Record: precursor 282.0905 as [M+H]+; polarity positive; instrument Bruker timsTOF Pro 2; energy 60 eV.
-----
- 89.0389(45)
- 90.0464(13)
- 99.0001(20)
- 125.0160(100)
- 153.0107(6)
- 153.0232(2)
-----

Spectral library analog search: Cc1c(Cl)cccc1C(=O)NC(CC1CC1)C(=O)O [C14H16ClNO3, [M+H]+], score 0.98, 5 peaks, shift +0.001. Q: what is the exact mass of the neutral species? 281.0819. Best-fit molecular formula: C14H16ClNO3. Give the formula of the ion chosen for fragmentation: C14H17ClNO3+. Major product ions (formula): 153.0107 C8H6ClO+, 125.0160 C7H6Cl+, 90.0464 C7H6+, 89.0389 C7H5+. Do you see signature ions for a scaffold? 125.0160 = chlorobenzyl. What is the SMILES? Cc1cc(Cl)cc(C(=O)N2CCC(C(=O)O)CC2)c1. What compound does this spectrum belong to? 1-(3-chloro-5-methylbenzoyl)piperidine-4-carboxylic acid.
